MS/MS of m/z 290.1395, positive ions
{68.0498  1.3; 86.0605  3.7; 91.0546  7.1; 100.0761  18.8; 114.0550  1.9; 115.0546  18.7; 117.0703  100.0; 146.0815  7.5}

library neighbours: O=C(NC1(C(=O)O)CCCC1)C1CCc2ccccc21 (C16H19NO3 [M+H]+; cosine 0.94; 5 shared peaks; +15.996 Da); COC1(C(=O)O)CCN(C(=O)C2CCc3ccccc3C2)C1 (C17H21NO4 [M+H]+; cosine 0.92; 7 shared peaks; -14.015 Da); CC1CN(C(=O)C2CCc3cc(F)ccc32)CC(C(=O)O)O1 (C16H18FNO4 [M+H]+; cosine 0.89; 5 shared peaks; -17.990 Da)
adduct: [M+H]+
candidate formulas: C11H22F3NO2S (-0.4 ppm), C17H15N5 (-1.8 ppm), C16H19NO4 (+2.8 ppm); 23 CHNOPSFCl formulas within 10 ppm
formula: C16H19NO4
rdbe: 8
smiles: COC1(C(=O)O)CCN(C(=O)C2Cc3ccccc3C2)C1
instrument: Bruker timsTOF Pro 2
collision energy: 40 eV
ccs: 167.0
